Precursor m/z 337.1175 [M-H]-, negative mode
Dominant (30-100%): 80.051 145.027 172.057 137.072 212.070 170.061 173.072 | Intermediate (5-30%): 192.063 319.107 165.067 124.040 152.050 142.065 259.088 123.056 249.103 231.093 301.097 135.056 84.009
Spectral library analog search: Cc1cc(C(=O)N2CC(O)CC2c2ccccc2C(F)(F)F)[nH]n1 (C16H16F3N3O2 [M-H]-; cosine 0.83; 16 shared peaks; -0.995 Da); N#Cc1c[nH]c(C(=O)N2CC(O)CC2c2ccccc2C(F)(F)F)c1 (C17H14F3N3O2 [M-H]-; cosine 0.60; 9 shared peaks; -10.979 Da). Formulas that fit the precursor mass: C17H17F3N2O2 (+1.7 ppm), C14H21ClF6 (+3.5 ppm), C19H18N2O4 (-5.6 ppm), C11H22ClF3N2O4 (+8.2 ppm); 70 CHNOPSFCl formulas within 10 ppm. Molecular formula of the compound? C17H17F3N2O2. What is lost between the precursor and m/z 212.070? C6H7NO2. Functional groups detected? amide; alcohol; benzene ring; pyrrolidine; trifluoromethyl. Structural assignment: Cc1cc[nH]c1C(=O)N1CC(O)CC1c1ccccc1C(F)(F)F. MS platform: Bruker timsTOF Pro 2. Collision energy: 40 eV. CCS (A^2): 174.0.
